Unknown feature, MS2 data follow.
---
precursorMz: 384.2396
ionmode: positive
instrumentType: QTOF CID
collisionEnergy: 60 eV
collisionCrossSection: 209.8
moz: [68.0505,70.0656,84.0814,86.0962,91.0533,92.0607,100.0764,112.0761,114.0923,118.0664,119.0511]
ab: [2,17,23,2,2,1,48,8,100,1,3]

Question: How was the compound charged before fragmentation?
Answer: [M+H]+
Question: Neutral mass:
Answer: 383.2321
Question: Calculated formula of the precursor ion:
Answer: C21H30N5O2+
Question: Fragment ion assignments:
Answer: 114.0923 C6H12NO+, 112.0761 C6H10NO+, 100.0764 C5H10NO+, 84.0814 C5H10N+, 70.0656 C4H8N+
Question: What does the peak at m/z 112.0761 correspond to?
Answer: C6H10NO+
Question: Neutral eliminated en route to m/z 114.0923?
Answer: C15H18N4O
Question: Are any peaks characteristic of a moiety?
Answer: 100.0764 = methylene-morpholinium, 70.0656 = pyrrolinium (proline/pyrrolidine immonium)
Question: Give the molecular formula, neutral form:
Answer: C21H29N5O2
Question: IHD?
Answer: 10
Question: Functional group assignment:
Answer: amide, tertiary amine, benzene ring, morpholine, pyrrolidine, pyrazole
Question: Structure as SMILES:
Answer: O=C(Nc1cnn(CCN2CCOCC2)c1)c1cccc(CN2CCCC2)c1
Question: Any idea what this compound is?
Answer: N-{1-[2-(morpholin-4-yl)ethyl]-1H-pyrazol-4-yl}-3-[(pyrrolidin-1-yl)methyl]benzamide
